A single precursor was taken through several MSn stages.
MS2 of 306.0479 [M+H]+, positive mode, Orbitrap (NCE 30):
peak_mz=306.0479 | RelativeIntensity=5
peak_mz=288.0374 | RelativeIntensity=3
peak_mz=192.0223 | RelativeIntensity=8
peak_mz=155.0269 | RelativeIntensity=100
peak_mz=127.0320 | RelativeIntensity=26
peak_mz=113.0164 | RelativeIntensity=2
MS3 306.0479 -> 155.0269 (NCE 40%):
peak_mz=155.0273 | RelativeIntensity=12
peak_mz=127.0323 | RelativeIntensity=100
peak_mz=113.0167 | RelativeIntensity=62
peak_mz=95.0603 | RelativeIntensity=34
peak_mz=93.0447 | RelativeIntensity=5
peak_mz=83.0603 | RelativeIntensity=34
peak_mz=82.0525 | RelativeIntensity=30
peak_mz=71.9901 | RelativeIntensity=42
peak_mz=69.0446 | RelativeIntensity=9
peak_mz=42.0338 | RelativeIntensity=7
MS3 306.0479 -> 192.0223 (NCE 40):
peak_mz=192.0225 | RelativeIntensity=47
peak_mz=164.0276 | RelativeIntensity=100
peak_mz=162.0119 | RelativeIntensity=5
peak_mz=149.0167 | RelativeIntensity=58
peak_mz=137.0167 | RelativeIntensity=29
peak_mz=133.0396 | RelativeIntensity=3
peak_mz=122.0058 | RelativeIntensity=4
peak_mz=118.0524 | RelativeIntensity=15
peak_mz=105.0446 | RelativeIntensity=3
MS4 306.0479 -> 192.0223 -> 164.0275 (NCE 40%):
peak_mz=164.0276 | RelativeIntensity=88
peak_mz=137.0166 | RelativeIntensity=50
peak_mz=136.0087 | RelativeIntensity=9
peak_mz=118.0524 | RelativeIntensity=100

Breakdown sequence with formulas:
C12H12N5OS2+ -(C6H5N3S)-> C6H7N2OS+
C12H12N5OS2+ -(C4H6N2S)-> C8H6N3OS+ -(CO)-> C7H6N3S+
What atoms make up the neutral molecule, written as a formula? C12H11N5OS2. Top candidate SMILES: Cn1ccnc1SCC(=O)Nc1cccc2nsnc12.
